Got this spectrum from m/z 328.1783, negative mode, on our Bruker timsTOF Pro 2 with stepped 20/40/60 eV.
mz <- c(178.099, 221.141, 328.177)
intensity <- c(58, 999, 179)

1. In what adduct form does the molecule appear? [M-H]-
2. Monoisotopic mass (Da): 329.1852
3. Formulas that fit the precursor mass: C17H23N5O2 (+1.2 ppm), C15H28N3O3P (-3.8 ppm), C10H28N5O5P (+8.4 ppm); 27 CHNOPSFCl formulas within 10 ppm
4. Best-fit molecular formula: C17H23N5O2
5. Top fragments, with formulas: 221.141 C11H17N4O-, 178.099 C9H12N3O-
6. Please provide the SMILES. C1C(C2CC2)C(c2nc(COC)n[nH]2)CN1C(=O)c1cc[nH]c1C
